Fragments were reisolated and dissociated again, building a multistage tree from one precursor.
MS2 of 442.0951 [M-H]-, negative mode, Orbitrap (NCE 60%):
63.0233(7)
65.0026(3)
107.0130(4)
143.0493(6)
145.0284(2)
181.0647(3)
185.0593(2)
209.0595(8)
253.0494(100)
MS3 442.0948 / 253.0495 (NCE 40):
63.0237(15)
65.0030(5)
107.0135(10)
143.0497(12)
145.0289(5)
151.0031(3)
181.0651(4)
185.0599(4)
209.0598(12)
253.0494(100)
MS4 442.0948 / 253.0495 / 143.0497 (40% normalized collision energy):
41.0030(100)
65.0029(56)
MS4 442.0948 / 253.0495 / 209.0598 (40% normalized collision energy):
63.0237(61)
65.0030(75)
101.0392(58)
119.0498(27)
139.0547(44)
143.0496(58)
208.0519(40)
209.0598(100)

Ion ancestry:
C22H20NO7S-, minus C7H11NO3S gives C15H9O4-, minus CO2 gives C14H9O2-
1. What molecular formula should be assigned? C22H21NO7S
2. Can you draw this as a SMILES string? CSCCC(NC(=O)COc1cc(O)c2c(=O)cc(-c3ccccc3)oc2c1)C(=O)O
